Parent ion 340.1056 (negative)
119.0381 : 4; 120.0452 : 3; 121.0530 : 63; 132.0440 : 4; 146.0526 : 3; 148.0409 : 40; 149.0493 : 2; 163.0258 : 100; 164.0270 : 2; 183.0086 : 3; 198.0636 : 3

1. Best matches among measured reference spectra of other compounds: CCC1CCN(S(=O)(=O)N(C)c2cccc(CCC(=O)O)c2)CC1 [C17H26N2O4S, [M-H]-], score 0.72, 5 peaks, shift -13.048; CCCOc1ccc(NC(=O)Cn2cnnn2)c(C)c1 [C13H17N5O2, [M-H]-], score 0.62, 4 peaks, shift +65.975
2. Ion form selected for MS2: [M-H]-
3. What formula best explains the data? C16H15N5O4
4. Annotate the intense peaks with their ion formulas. 163.0258 C6H3N4O2-, 148.0409 C8H6NO2-, 132.0440 C8H6NO-, 121.0530 C5H5N4-, 119.0381 C5H3N4-
5. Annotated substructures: amide; methoxy; benzene ring
6. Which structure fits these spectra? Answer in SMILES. COc1ccc(C)cc1NC(=O)Cn1c(-c2cnccn2)noc1=O
7. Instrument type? Bruker timsTOF Pro 2
8. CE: 60 eV
9. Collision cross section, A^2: 172.0
